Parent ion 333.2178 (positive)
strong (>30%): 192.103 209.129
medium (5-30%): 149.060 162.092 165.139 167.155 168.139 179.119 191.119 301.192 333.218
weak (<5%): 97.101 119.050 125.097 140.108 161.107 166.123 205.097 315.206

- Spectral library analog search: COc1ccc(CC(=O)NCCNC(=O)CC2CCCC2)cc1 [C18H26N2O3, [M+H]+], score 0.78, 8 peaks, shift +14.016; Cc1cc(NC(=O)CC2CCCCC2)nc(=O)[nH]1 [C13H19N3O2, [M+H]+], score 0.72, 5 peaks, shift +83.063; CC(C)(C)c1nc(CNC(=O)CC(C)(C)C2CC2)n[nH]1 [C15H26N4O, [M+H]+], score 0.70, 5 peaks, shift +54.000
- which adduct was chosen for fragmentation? [M+H]+
- Possible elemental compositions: C12H28N8OS (-0.5 ppm), C19H28N2O3 (+1.6 ppm), C16H29FN2O4 (-1.8 ppm), C17H30F2N2S (+2.2 ppm), C16H32N2O3S (-8.5 ppm); 18 CHNOPSFCl formulas within 10 ppm
- State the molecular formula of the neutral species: C19H28N2O3
- Give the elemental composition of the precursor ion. C19H29N2O3+
- Give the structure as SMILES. COCc1cccc(C(=O)NCCNC(=O)CC2CCCCC2)c1
- Which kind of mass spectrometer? Bruker timsTOF Pro 2
- Collision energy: 20 eV
- Collision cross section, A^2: 193.1
